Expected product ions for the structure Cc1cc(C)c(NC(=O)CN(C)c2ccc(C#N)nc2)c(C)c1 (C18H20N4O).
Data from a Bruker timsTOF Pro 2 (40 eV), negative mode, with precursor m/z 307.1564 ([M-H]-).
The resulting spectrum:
103.030 100
131.049 8
132.056 7
157.028 6
Collision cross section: 190.3
